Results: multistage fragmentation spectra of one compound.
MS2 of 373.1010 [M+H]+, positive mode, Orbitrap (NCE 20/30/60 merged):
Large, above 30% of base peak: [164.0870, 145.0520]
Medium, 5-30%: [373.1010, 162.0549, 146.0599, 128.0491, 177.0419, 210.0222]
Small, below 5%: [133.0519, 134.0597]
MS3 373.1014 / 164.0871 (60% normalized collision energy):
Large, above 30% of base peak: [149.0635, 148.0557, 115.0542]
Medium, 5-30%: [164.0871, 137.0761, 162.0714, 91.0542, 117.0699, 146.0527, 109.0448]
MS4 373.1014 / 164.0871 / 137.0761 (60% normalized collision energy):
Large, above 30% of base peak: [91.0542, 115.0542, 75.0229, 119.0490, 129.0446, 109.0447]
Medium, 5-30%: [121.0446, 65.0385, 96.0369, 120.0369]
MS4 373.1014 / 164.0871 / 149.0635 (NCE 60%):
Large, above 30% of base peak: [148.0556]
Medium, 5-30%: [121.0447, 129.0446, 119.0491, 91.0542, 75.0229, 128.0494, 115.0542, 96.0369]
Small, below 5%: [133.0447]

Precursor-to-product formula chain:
C19H18FN2O3S+, minus C9H7NO3S gives C10H11FN+, minus CHN gives C9H10F+
C19H18FN2O3S+, minus C9H7NO3S gives C10H11FN+, minus CH3 gives C9H8FN+
1. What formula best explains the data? C19H17FN2O3S
2. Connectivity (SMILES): Cc1cc(F)cc2c1CN(S(=O)(=O)c1ccc3[nH]c(=O)ccc3c1)CC2
